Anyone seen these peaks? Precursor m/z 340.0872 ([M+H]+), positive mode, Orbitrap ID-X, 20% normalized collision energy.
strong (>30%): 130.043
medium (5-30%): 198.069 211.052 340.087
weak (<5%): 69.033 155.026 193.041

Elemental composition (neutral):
C15H18ClN3O2S
Identify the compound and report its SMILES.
CCc1nnc(NC(=O)CCCOc2ccc(Cl)cc2C)s1
